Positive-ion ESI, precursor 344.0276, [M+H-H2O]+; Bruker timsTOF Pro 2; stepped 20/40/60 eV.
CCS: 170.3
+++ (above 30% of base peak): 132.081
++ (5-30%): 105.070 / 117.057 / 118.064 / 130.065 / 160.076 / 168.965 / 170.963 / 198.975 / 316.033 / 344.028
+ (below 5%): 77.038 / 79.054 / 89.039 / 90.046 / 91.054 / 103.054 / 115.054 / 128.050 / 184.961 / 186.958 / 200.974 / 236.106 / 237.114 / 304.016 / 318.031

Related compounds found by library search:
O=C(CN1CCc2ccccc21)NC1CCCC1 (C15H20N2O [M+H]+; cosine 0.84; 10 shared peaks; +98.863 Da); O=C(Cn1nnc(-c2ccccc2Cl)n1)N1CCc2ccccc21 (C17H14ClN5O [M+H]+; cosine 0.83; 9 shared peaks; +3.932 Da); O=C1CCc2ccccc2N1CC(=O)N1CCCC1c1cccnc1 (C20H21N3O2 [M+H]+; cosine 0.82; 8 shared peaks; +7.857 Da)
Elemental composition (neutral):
C17H16BrNO3
Fragmentation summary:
132.081 C9H10N+; 130.065 C9H8N+; 118.064 C8H8N+; 117.057 C8H7N+; 105.070 C8H9+
IHD?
10
Which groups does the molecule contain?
amide; alcohol; benzene ring; aryl bromide
Putative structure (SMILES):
O=C(COc1ccc(Br)cc1CO)N1CCc2ccccc21
